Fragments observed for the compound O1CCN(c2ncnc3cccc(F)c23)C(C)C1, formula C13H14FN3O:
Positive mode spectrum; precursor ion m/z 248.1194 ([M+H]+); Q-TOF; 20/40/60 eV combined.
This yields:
95.0294:53 109.0452:51[C7H6F+] 126.0340:66 146.0404:134 147.0373:60[C8H4FN2+] 149.0515:50[C8H6FN2+] 163.0667:494 170.0715:121[C10H8N3+] 172.0874:78[C10H10N3+] 190.0779:240[C10H9FN3+] 248.1202:999[C13H15FN3O+]
